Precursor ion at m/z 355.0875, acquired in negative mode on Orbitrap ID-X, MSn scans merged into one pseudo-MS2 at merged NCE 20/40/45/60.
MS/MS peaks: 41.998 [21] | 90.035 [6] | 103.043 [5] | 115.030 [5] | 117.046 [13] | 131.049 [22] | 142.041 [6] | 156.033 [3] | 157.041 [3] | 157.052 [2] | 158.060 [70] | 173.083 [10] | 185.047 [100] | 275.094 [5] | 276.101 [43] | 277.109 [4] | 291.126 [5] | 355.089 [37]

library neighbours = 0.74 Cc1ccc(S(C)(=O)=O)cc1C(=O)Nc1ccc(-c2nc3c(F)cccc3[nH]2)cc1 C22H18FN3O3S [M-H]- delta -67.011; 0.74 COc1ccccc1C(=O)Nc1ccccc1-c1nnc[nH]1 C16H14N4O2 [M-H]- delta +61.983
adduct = [M-H]-
neutral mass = 356.0943
formula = C17H16N4O3S
diagnostic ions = 41.998 = cyanate
smiles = CS(=O)(=O)Cc1ccc(C(=O)Nc2cccc(-c3ncn[nH]3)c2)cc1
